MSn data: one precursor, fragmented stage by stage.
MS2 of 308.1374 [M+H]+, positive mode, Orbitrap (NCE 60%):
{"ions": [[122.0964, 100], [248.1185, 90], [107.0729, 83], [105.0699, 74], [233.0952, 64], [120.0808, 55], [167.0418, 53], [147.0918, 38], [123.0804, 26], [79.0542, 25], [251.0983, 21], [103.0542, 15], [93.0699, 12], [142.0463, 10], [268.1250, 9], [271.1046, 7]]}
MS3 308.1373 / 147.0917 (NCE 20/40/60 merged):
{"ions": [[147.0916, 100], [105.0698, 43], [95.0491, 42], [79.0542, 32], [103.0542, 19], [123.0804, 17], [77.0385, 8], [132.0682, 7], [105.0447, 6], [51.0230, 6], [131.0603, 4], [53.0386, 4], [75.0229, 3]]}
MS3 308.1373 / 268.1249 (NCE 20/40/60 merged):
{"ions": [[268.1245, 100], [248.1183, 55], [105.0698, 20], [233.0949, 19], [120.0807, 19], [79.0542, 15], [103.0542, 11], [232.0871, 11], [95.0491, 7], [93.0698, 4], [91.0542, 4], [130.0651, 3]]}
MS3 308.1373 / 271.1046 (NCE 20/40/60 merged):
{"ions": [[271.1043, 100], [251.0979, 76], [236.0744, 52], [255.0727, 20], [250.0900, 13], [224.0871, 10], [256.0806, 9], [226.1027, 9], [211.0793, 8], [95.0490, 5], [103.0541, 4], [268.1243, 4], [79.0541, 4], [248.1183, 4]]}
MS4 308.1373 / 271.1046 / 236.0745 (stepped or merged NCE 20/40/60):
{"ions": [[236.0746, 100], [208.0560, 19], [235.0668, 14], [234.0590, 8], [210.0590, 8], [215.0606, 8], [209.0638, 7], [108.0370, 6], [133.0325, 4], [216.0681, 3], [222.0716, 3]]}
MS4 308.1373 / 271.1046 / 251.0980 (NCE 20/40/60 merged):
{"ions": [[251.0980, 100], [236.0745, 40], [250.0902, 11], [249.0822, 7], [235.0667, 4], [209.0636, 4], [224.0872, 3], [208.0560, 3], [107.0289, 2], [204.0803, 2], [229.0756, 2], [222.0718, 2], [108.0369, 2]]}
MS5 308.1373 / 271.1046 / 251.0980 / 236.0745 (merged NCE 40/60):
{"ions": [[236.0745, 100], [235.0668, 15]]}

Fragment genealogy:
C16H17F3N3+, minus C7H6F3N gives C9H11N2+
C16H17F3N3+, minus F2H2 gives C16H15FN3+
C16H17F3N3+, minus FH4N gives C16H13F2N2+, minus CH4F gives C15H9FN2+
C16H17F3N3+, minus FH4N gives C16H13F2N2+, minus FH gives C16H12FN2+, minus CH3 gives C15H9FN2+
Which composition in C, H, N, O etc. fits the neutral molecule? C16H16F3N3. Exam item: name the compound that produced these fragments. 1A-116. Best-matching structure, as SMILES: Cc1cc(C)cc(NC(N)=Nc2ccccc2C(F)(F)F)c1.
